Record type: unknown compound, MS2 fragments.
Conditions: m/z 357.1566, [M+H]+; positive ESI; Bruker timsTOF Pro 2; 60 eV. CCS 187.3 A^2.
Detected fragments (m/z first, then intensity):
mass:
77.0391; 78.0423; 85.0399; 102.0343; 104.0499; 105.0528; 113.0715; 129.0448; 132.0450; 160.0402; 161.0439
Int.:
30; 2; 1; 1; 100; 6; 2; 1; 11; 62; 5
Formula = C18H20N4O4
Name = N-[(3S,4S)-4-[(1-ethyl-1H-pyrazol-4-yl)oxy]oxolan-3-yl]-2-methyl-1,3-benzoxazole-6-carboxamide
Smiles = CCn1cc(OC2COCC2NC(=O)c2ccc3nc(C)oc3c2)cn1
